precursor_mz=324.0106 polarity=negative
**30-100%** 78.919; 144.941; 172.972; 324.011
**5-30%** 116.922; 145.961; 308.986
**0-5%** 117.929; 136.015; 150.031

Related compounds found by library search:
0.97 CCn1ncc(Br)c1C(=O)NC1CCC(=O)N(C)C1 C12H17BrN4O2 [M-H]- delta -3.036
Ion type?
[M-H]-
Predicted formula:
C11H12BrN5O2
MS2 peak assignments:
308.986 C10H8BrN5O2-, 172.972 C5H6BrN2-, 144.941 C3H2BrN2-, 136.015 C5H2N3O2-, 78.919 Br-
Losses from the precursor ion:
CH3 (a methyl radical) to 308.986
Characteristic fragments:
78.919 = bromide
Total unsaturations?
8
Groups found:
amide; methoxy; pyrazole; pyrimidine; aryl bromide
Proposed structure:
c1ncnc(NC(=O)c2c(Br)cnn2CC)c1OC
Instrument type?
Bruker timsTOF Pro 2
Energy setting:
stepped 20/40/60 eV
CCS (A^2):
160.3
